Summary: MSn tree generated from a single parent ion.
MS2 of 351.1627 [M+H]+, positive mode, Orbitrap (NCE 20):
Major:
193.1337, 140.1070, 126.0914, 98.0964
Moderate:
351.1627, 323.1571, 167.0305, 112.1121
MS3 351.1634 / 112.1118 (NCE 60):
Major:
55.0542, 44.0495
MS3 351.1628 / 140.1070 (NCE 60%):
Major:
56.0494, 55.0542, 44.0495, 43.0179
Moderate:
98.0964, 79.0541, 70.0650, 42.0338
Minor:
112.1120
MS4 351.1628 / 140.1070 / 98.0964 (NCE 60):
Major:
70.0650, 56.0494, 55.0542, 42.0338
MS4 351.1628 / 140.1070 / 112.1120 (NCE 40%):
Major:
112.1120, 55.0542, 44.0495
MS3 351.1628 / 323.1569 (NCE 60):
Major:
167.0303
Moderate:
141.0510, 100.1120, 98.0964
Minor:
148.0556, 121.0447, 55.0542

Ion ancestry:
C17H21F2N4O2+, minus C10H7F2N3O2 gives C7H14N+
C17H21F2N4O2+, minus C9H7F2N3O gives C8H14NO+, minus C2H2O gives C6H12N+
C17H21F2N4O2+, minus C9H7F2N3O gives C8H14NO+, minus CO gives C7H14N+
C17H21F2N4O2+, minus N2 gives C17H21F2N2O2+
- Which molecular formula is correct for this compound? C17H20F2N4O2
- Write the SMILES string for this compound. CC1CCCCN1C(=O)Cn1cc(COc2cc(F)cc(F)c2)nn1
